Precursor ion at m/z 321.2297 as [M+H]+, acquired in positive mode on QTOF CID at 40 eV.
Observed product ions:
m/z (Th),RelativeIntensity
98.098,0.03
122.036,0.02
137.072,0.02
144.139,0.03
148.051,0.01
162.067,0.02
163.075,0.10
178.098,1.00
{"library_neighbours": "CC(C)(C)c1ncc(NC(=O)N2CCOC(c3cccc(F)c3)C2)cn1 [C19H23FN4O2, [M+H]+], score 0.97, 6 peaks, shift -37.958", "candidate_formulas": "C17H28N4O2 (+3.7 ppm), C12H29ClN8 (+6.4 ppm), C22H28N2 (-8.8 ppm); 12 CHNOPSFCl formulas within 10 ppm", "formula": "C17H28N4O2", "fragments": "178.098 C9H12N3O+", "rdbe": "6", "smiles": "CCOCC1CCCN(C(=O)Nc2cnc(C(C)(C)C)nc2)C1"}
